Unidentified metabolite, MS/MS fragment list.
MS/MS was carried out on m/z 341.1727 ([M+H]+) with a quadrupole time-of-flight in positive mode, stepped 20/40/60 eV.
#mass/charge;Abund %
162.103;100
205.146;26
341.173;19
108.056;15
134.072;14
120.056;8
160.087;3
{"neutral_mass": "340.1648", "precursor_ion": "C17H21N6O2+", "formula": "C17H20N6O2", "smiles": "CN(Cc1nc(-c2ccoc2)no1)C1CCCN(c2cccnn2)C1"}
